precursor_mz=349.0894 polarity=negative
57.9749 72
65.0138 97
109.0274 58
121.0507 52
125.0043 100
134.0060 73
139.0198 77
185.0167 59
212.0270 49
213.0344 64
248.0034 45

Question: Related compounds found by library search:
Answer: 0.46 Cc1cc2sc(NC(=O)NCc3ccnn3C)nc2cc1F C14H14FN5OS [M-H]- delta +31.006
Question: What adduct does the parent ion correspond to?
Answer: [M-H]-
Question: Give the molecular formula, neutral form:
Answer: C16H19ClN4OS
Question: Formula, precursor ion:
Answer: C16H18ClN4OS-
Question: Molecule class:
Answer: Aryl thioethers
Question: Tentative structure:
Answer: CCCNC(=O)CSc1cc(NCc2ccc(Cl)cc2)ncn1
Question: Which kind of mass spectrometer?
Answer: Orbitrap ID-X
Question: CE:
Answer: NCE 60%
